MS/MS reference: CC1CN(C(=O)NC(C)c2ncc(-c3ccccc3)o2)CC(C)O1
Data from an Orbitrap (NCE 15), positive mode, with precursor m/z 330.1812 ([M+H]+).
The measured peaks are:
- (116.107;67) <C6H14NO+>
- (172.076;51) <C11H10NO+>
- (215.082;100) <C12H11N2O2+>
- (330.182;19) <C18H24N3O3+>
